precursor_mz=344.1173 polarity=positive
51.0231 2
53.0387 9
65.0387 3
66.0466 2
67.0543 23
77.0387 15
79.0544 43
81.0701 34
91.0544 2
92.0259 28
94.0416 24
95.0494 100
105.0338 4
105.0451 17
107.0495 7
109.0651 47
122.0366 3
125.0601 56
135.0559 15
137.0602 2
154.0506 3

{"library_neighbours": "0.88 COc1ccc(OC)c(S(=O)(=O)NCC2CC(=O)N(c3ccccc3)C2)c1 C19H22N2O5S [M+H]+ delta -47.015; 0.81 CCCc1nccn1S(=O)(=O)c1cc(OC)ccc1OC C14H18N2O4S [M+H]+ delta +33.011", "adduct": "[M+H]+", "formula": "C15H21NO6S", "fragments": "125.0601 C7H9O2+; 109.0651 C7H9O+; 95.0494 C6H7O+; 81.0701 C6H9+; 79.0544 C6H7+", "groups": "carboxylic acid, methoxy, sulfonamide, benzene ring", "smiles": "COc1ccc(OC)c(S(=O)(=O)NC2(CC(=O)O)CCCC2)c1", "instrument": "Orbitrap ID-X", "collision_energy": "NCE 60"}
